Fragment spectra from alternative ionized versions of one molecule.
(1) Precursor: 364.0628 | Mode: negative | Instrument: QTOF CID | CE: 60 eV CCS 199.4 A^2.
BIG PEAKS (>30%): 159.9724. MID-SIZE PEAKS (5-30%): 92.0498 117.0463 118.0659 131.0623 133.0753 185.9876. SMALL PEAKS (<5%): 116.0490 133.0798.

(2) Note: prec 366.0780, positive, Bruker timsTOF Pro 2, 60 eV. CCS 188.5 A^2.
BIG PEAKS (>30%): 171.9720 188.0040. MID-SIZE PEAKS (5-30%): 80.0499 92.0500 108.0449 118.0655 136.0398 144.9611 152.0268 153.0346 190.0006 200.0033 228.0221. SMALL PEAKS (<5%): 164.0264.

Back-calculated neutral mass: 365.0701 from 364.0628 as [M-H]-; 365.0707 from 366.0780 as [M+H]+.
Formula: C17H17Cl2N3O2
Fragments: from the [M-H]- precursor, 159.9724 C6H4Cl2N-; 133.0753 C8H9N2-; 131.0623 C8H7N2-; 117.0463 C7H5N2-; 92.0498 C6H6N-
Smiles: O=C(O)c1cccnc1CN1CCN(c2ccc(Cl)c(Cl)c2)CC1
